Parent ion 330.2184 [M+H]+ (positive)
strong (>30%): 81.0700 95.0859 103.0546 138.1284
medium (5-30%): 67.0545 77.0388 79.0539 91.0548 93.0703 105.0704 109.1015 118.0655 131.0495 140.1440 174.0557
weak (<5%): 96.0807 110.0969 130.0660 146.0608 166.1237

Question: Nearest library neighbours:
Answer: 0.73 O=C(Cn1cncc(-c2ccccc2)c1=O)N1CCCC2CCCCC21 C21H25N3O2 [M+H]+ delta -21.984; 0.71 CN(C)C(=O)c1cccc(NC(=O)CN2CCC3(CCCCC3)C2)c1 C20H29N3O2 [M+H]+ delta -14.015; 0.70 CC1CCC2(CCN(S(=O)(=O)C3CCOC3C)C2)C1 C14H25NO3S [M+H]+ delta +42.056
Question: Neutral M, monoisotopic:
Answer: 329.2103
Question: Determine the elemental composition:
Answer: C19H27N3O2
Question: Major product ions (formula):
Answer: 140.1440 C9H18N+, 138.1284 C9H16N+, 131.0495 C9H7O+, 103.0546 C8H7+, 95.0859 C7H11+, 81.0700 C6H9+, 77.0388 C6H5+, 67.0545 C5H7+
Question: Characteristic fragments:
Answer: 77.0388 = phenyl
Question: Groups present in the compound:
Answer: amide, urea, benzene ring, pyrrolidine
Question: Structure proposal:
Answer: NC(=O)c1cccc(CCNC(=O)N2CCC3(CCCCC3)C2)c1
Question: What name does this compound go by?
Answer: N-[2-(3-carbamoylphenyl)ethyl]-2-azaspiro[4.5]decane-2-carboxamide
Question: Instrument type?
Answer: Bruker timsTOF Pro 2
Question: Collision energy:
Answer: 60 eV
Question: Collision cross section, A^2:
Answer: 174.6
